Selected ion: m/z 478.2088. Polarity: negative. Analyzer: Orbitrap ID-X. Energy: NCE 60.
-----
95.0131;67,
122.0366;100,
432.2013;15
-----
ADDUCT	[M+HCOO]-
FORMULA	C24H27N5O3
PRECURSOR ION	C25H28N5O5-
GROUPS	amide; methoxy; tertiary amine; benzene ring; piperazine
SMILES	COc1cc(OC)cc(C(=O)Nc2ccc(-c3ccc(N4CCN(C)CC4)nn3)cc2)c1
